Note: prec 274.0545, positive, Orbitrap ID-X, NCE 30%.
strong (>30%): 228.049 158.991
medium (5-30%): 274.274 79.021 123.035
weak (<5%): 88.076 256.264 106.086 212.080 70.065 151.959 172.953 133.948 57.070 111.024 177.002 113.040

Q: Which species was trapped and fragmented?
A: [M+H]+
Q: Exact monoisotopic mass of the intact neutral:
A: 273.0471
Q: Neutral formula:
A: C11H12FNO4S
Q: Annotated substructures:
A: carboxylic acid; sulfonamide; benzene ring; pyrrolidine; aryl fluoride
Q: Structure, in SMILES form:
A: O=C(O)C1CCCN1S(=O)(=O)c1ccccc1F
